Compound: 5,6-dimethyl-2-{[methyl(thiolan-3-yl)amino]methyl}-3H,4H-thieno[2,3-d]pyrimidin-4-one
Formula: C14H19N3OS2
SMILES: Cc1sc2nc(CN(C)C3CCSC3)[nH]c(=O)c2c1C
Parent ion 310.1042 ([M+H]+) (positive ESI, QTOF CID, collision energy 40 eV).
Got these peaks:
85.0108[7] = C4H5S+
87.0264[100] = C4H7S+
130.0688[16] = C6H12NS+
131.0608[10]
151.0330[4] = C7H7N2S+
166.0327[51]
168.0286[3]
193.0436[58] = C9H9N2OS+
195.0407[4]
CCS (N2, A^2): 171.7
